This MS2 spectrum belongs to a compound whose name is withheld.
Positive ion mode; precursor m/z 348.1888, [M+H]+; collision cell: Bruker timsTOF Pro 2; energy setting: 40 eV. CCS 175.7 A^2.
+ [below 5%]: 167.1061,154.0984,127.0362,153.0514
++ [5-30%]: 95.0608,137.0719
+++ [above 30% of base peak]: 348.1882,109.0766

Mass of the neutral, [M+H]+ basis: 348.1888 - 1.0073 = 347.1815 Da
Mass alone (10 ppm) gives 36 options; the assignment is C19H23F2N3O, error +1.7 ppm, RDBE 9.
Main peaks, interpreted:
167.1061 C8H13N3O+, loss of C11H11F2
154.0984 C7H12N3O+, loss of C12H12F2
137.0719 C7H9N2O+, loss of C12H15F2N
127.0362 C7H5F2+, loss of C12H19N3O
95.0608 C5H7N2+, loss of C14H17F2NO
Compound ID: N-{[1-(2,3-difluorophenyl)cyclopentyl]methyl}-3-(1-methyl-1H-imidazol-5-yl)propanamide; molecular formula C19H23F2N3O; SMILES Cn1cncc1CCC(=O)NCC1(c2cccc(F)c2F)CCCC1
